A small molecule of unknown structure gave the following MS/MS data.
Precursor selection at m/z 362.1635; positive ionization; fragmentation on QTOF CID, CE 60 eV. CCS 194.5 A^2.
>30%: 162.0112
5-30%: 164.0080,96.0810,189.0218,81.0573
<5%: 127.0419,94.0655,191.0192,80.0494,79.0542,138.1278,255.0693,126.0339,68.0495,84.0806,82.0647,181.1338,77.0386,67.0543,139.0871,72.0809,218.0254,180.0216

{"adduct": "[M+H]+", "formula": "C19H24ClN3O2", "smiles": "CC(C)N1CCC(O)(CNC(=O)c2ccc3ccc(Cl)cc3n2)CC1"}
